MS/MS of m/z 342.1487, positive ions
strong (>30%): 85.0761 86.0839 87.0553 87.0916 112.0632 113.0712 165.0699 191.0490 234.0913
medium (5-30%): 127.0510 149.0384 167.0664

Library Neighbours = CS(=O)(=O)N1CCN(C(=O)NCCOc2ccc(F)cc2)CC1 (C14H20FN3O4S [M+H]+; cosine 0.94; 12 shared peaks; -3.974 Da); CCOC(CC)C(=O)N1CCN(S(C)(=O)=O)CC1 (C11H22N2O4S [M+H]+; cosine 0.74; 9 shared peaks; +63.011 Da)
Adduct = [M+H]+
Formula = C15H23N3O4S
Fragments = 234.0913 C8H16N3O3S+, 87.0916 C4H11N2+, 85.0761 C4H9N2+
Smiles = Cc1ccc(OCCNC(=O)N2CCN(S(C)(=O)=O)CC2)cc1
Name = 4-methanesulfonyl-N-[2-(4-methylphenoxy)ethyl]piperazine-1-carboxamide
Instrument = Bruker timsTOF Pro 2
Collision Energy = 40 eV
Ccs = 176.5
